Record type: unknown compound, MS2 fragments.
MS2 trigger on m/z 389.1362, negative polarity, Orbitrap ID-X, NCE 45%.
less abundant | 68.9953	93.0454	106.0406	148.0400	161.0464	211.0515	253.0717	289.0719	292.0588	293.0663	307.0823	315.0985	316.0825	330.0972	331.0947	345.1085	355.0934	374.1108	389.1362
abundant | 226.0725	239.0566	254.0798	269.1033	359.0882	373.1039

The [M-H]- assignment implies a neutral mass of 389.1362 + 1.0073 = 390.1435 Da.
How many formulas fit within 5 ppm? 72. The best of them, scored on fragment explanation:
C17H22ClF3N4O +0.1 ppm, 99%
C15H19ClN10O +0.8 ppm, 98%
C14H19N10O2P +1.2 ppm, 95%
C20H18N6O3 -1.4 ppm, 96%
C11H20FN10O3P -1.7 ppm, 95%
Rather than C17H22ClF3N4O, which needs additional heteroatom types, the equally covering C20H18N6O3 is selected (-1.4 ppm, RDBE 15).
Subformula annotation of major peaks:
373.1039 C19H13N6O3-, loss of CH4
359.0882 C18H11N6O3-, loss of C2H6
345.1085 C18H13N6O2-, loss of C2H4O
331.0947 C17H11N6O2-, loss of C3H6O
330.0972 C18H12N5O2-, loss of C2H5NO
269.1033 C14H13N4O2-, loss of C6H4N2O
253.0717 C13H9N4O2-, loss of C7H8N2O
106.0406 C5H4N3-, loss of C15H13N3O3
93.0454 C5H5N2-, loss of C15H12N4O3
Bond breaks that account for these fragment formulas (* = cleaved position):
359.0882 *Oc1ccc(-c2cc3nccn3c(Nc3ncccc3C(N)=O)n2)cc1O*
269.1033 *Nc1nc(-c2ccc(OC)c(OC)c2)cc2nccn12
93.0454 *Nc1ncccc1*
Our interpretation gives BAY 61-3606 (C20H18N6O3): COc1ccc(-c2cc3nccn3c(Nc3ncccc3C(N)=O)n2)cc1OC
Classification: Pyrimidines and pyrimidine derivatives
